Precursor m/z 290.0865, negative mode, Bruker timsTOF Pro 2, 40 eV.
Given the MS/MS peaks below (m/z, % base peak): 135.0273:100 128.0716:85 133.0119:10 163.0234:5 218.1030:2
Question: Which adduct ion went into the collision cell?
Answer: [M-H]-
Question: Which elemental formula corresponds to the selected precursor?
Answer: C15H16NO3S-
Question: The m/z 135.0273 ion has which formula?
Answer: C8H7S-
Question: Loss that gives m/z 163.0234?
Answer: C6H9NO2
Question: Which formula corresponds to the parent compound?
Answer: C15H17NO3S
Question: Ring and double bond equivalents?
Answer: 8
Question: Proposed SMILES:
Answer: O=C(O)C1CCN(C(=O)C2CSc3ccccc32)CC1
